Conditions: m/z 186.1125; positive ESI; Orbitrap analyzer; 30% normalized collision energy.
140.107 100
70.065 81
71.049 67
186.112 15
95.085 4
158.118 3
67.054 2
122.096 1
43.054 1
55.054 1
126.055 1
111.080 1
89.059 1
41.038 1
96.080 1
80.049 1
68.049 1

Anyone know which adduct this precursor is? [M+H]+. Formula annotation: C9H15NO3. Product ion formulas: 140.107 C8H14NO+, 95.085 C7H11+, 71.049 C4H7O+, 70.065 C4H8N+. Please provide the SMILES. O=C(O)C1NCCC1C1CCCO1.
